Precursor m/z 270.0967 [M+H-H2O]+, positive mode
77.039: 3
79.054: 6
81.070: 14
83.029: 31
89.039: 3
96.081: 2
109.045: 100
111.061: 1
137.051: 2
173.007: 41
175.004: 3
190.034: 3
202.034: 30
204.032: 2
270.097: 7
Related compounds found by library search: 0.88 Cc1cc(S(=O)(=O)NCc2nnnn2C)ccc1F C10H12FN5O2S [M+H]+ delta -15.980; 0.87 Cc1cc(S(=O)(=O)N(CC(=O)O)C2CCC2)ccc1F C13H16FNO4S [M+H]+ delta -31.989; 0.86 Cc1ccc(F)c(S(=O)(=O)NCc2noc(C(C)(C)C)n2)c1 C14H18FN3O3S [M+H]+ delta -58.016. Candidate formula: C13H18FNO3S. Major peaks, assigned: 202.034 C8H9FNO2S+; 173.007 C7H6FO2S+; 109.045 C7H6F+; 81.070 C6H9+; 79.054 C6H7+. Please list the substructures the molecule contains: alcohol; sulfonamide; benzene ring; aryl fluoride. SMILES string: S(=O)(=O)(NCC1CCCC1O)c1cc(C)cc(F)c1. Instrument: Bruker timsTOF Pro 2. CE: 20/40/60 eV combined. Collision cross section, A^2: 162.3.
